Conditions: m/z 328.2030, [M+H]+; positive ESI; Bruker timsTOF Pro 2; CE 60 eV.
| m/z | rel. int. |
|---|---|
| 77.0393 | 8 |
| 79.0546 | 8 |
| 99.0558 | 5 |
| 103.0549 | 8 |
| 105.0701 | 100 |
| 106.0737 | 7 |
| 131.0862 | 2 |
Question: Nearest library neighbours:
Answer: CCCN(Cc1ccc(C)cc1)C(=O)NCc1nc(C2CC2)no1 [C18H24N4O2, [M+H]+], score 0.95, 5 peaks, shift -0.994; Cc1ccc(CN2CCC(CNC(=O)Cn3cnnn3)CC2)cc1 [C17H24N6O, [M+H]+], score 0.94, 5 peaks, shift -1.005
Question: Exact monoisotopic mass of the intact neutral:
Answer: 327.1947
Question: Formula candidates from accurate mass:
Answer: C16H26FN3O3 (-0.3 ppm), C12H25N9S (+1.1 ppm), C19H25N3O2 (+3.2 ppm), C13H30ClN3O4 (+9.9 ppm); 27 CHNOPSFCl formulas within 10 ppm
Question: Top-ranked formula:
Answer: C19H25N3O2
Question: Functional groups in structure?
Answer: amide; benzene ring
Question: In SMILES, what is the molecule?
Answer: CCc1nnc(CNC(=O)C2(c3ccccc3C)CCCCC2)o1
